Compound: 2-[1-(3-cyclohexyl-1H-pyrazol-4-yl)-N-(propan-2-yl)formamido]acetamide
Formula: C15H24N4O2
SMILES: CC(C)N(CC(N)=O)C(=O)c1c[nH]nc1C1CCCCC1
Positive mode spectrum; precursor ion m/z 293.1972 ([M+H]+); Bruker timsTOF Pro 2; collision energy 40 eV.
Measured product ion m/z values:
{"moz": [72.0803, 81.0446, 95.0605, 107.0604, 109.0400, 111.0559, 115.0547, 117.0577, 117.1030, 118.0649, 119.0620, 131.0605, 132.0811, 133.0782, 135.0558, 135.0927, 142.0656, 149.1084, 159.0923, 177.1031],
 "RelativeIntensity": [34, 116, 49, 63, 137, 37, 42, 47, 33, 35, 98, 206, 132, 90, 54, 43, 76, 103, 835, 999]}
